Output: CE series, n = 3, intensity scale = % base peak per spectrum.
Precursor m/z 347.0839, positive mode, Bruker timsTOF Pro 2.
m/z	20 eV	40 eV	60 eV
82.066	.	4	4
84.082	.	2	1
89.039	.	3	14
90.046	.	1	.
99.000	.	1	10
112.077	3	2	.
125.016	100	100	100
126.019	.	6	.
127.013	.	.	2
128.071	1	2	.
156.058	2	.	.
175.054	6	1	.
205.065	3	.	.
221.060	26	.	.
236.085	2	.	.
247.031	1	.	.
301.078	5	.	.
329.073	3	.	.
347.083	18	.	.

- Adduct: [M+H]+
- Propose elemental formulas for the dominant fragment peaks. 221.060 C7H13N2O4S+, 125.016 C5H5N2S+, 89.039 C7H5+
- Which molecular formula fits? C14H19ClN2O4S
- SMILES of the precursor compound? CN(Cc1cccc(Cl)c1)S(=O)(=O)N1CCC(C(=O)O)CC1
